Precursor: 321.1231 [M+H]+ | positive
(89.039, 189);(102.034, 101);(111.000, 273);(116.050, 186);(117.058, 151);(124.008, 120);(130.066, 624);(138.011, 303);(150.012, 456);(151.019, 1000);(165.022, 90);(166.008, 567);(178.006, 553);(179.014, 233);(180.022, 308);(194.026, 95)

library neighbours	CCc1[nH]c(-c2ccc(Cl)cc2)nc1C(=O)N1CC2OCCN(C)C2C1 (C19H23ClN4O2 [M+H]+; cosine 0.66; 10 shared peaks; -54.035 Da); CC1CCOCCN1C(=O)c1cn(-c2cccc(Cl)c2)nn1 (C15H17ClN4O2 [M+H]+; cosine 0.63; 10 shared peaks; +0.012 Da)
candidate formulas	C14H17ClN6O (+1.8 ppm), C14H25ClN2S2 (+3.3 ppm), C8H19ClF2N6O3 (-5.3 ppm), C17H15F3N2O (+6.8 ppm), C13H18F2N2O5 (-8.0 ppm); 59 CHNOPSFCl formulas within 10 ppm
formula	C14H17ClN6O
smiles	C1CCCN1C(=O)c1cc(Cl)ccc1NCc1nnn(C)n1
instrument	Bruker timsTOF Pro 2
collision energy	60 eV
ccs	172.7
